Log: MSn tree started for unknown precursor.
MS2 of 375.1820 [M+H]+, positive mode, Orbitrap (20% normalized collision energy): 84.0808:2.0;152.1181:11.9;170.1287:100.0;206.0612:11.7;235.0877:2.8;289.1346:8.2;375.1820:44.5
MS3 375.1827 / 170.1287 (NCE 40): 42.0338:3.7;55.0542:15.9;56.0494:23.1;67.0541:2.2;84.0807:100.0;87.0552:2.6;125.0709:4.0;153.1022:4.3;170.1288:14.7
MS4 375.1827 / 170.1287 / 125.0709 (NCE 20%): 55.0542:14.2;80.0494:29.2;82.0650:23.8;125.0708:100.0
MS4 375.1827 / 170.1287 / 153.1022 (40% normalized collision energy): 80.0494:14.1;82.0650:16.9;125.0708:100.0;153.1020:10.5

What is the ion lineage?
C19H24FN4O3+, minus C11H8FNO2 gives C8H16N3O+, minus C2H7N gives C6H9N2O+
C19H24FN4O3+, minus C11H8FNO2 gives C8H16N3O+, minus H3N gives C8H13N2O+
Formula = C19H23FN4O3
Smiles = O=C(C1CCN(c2ccc(F)cc2)C1=O)N1CCC(N2CCNC2=O)CC1
